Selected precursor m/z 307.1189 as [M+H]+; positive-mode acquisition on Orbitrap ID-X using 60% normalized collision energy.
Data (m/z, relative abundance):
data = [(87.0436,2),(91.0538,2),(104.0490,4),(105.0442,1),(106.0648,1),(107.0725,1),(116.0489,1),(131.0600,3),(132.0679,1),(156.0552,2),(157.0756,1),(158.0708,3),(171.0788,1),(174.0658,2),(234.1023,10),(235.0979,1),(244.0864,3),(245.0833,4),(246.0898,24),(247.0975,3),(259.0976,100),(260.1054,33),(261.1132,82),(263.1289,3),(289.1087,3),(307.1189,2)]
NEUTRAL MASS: 306.1117
PRECURSOR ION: C17H15N4O2+
FRAGMENTS: 289.1087 C17H13N4O+; 263.1289 C16H15N4+; 261.1132 C16H13N4+; 260.1054 C16H12N4+; 259.0976 C16H11N4+; 244.0864 C16H10N3+; 104.0490 C7H6N+
NEUTRAL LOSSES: H2O (water) to 289.1087; CO2 (carbon dioxide) to 263.1289; CH2O2 (formic acid (or H2O + CO)) to 261.1132
FORMULA: C17H14N4O2
RDBE: 13
GROUPS: carboxylic acid; aniline nitrogen; benzene ring; pyridine; pyrimidine
SMILES: Cc1ccc(C(=O)O)cc1Nc1nccc(-c2cccnc2)n1
